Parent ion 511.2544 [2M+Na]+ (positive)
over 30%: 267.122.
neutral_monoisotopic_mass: 244.1324
Deduce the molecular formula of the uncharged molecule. C13H16N4O
MS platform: Bruker timsTOF Pro 2
Collision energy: 20/40/60 eV combined
Collision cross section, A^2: 223.6
